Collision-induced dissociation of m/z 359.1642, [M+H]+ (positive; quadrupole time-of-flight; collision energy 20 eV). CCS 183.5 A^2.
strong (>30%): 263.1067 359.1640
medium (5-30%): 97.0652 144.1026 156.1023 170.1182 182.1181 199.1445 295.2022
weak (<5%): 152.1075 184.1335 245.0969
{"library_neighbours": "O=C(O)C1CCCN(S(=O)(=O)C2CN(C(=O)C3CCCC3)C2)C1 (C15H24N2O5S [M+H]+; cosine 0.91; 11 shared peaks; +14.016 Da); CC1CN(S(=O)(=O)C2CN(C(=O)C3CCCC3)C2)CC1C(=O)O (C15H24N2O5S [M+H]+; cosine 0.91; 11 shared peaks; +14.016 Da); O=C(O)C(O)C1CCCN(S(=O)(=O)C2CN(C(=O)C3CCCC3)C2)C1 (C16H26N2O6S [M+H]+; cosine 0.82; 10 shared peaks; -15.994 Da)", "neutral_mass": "358.1562", "formula": "C16H26N2O5S", "smiles": "CCC1C(C(=O)O)CCN1S(=O)(=O)C1CN(C(=O)C2CCCC2)C1"}
